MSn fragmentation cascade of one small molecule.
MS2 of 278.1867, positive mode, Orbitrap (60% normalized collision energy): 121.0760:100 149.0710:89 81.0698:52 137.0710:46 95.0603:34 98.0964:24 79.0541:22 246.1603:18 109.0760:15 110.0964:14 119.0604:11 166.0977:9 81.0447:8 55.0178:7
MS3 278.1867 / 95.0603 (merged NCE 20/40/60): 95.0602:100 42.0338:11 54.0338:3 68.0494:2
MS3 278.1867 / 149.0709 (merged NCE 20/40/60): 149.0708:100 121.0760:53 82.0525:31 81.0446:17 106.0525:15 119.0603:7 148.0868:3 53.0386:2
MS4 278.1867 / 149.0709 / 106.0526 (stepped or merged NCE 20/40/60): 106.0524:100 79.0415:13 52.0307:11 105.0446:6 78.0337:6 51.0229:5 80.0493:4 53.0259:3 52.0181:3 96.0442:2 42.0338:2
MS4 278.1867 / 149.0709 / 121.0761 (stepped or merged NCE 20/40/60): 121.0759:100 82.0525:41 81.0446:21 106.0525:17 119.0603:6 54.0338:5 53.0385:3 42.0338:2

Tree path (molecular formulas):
C15H24N3O2+, minus C10H17NO2 gives C5H7N2+
C15H24N3O2+, minus C7H15NO gives C8H9N2O+, minus C2H3O gives C6H6N2+
C15H24N3O2+, minus C7H15NO gives C8H9N2O+, minus CO gives C7H9N2+
- What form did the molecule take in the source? [M+H]+
- Formula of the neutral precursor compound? C15H23N3O2
- In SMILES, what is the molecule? COC1(CNC(=O)C2CCc3nccn3C2)CCCC1
